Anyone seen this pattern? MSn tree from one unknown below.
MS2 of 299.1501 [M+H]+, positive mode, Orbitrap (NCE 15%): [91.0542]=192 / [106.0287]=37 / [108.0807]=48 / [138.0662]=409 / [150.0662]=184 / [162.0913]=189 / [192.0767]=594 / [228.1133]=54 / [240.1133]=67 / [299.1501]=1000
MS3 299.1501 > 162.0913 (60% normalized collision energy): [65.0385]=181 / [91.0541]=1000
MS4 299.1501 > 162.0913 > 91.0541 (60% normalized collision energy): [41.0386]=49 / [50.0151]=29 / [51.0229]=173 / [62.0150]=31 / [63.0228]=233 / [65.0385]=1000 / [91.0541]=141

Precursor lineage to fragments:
C16H19N4O2+ -(C6H7N3O)-> C10H12NO+ -(C3H5NO)-> C7H7+
Question: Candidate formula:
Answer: C16H18N4O2
Question: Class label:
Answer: Organoheterocyclic compounds > Pyridines and derivatives > Pyridinecarboxylic acids and derivatives
Question: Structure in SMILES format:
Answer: O=C(CCNNC(=O)c1ccncc1)NCc1ccccc1
Question: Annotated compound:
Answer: Nialamide
